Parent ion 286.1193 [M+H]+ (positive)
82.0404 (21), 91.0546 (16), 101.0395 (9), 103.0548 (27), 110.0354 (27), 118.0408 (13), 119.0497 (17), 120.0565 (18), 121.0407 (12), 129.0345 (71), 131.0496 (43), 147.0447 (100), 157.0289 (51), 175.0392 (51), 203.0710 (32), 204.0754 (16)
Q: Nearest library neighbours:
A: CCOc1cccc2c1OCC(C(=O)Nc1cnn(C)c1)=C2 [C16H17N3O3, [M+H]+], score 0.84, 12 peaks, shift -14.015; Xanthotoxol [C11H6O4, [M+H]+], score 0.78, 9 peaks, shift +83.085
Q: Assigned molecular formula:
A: C15H15N3O3
Q: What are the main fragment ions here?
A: 175.0392 C10H7O3+; 147.0447 C9H7O2+; 129.0345 C9H5O+
Q: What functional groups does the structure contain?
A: amide; benzene ring; pyrazole
Q: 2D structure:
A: CCOc1cccc2c1OCC(C(=O)Nc1cn[nH]c1)=C2
Q: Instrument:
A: Bruker timsTOF Pro 2
Q: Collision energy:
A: 40 eV
Q: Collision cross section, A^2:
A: 184.1
